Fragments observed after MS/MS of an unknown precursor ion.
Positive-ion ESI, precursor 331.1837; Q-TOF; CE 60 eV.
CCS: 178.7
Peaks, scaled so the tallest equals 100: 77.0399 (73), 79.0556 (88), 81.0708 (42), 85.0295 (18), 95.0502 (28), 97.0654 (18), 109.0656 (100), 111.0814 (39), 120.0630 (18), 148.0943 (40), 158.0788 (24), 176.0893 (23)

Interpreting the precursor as [M+H]+ gives M = 331.1837 - 1.0073, i.e. 330.1764 Da.
Taking C16H24F2N2O3 from the 38 candidates at 10 ppm (+2.8 ppm error, RDBE 5).
The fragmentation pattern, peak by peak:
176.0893 C8H12F2NO+, loss of C8H13NO2
158.0788 C8H10F2N+, loss of C8H15NO3
148.0943 C7H12F2N+, loss of C9H13NO3
120.0630 C5H8F2N+, loss of C11H17NO3
111.0814 C7H11O+, loss of C9H14F2N2O2
97.0654 C6H9O+, loss of C10H16F2N2O2
85.0295 C4H5O2+, loss of C12H20F2N2O
81.0708 C6H9+, loss of C10H16F2N2O3
Possible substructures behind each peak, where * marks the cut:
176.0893 *C(=O)C1CCN(CC(F)F)CC1
148.0943 *C1CCN(CC(F)F)CC1
111.0814 *CC(*)c1ccc(C)o1
We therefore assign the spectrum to FC(F)CN1CCC(C(=O)NC(COC)c2ccc(C)o2)CC1, a compound of formula C16H24F2N2O3.
